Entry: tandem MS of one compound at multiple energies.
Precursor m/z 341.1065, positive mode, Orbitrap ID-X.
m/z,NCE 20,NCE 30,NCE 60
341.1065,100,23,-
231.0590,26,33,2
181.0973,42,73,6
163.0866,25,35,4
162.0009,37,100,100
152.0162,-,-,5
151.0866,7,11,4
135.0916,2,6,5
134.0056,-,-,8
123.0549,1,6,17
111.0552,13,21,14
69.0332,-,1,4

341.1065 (C17H17N4O2S+) rules the low-energy spectrum, and 162.0009 (C8H4NOS+) rules the high-energy one.
Q: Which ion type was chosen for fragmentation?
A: [M+H]+
Q: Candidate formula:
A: C17H16N4O2S
Q: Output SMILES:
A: Cc1ccc(=O)n(CC2CN(C(=O)c3ccc4ncsc4c3)C2)n1
